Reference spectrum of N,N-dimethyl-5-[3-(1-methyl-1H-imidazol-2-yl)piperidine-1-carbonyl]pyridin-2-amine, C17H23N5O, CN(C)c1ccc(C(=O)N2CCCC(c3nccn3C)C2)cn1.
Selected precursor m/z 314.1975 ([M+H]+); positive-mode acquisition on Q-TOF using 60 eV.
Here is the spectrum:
mz <- c(77.0395, 78.0356, 79.0429, 92.0506, 93.0580, 94.0660, 104.0503, 105.0455, 106.0536, 121.0766, 149.0719)
i <- c(2, 4, 16, 8, 11, 74, 5, 2, 17, 14, 100)
ion <- c(NA, "C5H4N+", "C5H5N+", "C6H6N+", "C6H7N+", "C6H8N+", "C7H6N+", "C6H5N2+", "C6H6N2+", "C7H9N2+", "C8H9N2O+")
